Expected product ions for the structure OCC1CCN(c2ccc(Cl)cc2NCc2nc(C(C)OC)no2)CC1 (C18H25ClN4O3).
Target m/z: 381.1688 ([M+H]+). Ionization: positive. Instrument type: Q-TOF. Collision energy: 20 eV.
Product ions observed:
251.095 21
253.111 23
306.100 11
323.127 61
349.142 5
381.169 100
Collision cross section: 185.5
